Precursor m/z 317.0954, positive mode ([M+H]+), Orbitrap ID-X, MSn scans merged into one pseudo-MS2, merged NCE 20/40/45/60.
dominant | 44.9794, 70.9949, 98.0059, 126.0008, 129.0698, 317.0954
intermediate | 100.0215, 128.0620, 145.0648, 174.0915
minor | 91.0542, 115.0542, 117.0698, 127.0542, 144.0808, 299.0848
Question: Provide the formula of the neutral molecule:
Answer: C16H16N2O3S
Question: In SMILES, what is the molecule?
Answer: Cc1ncsc1C(=O)N1CC(C(=O)O)C(c2ccccc2)C1
